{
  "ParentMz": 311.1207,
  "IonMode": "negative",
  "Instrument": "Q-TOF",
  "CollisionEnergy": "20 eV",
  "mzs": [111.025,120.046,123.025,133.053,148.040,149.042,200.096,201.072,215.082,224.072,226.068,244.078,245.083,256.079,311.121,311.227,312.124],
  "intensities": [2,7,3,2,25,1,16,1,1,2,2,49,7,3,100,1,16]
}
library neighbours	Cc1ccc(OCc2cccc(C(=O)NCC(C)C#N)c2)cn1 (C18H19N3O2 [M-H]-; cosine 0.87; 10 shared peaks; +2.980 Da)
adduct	[M-H]-
candidate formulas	C10H19ClF2N6O (+0.9 ppm), C18H17FN2O2 (+1.8 ppm), C8H15F3N8O2 (+3.1 ppm), C13H26ClO4P (+7.2 ppm); 39 CHNOPSFCl formulas within 10 ppm
formula	C18H17FN2O2
precursor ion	C18H16FN2O2-
fragments	244.078 C14H11FNO2-; 200.096 C12H12N2O-; 148.040 C8H6NO2-
groups	amide; nitrile; benzene ring; aryl fluoride
smiles	CC(C#N)CNC(=O)c1cccc(COc2cccc(F)c2)c1
name	N-(2-cyano-2-methylethyl)-3-[(3-fluorophenoxy)methyl]benzamide
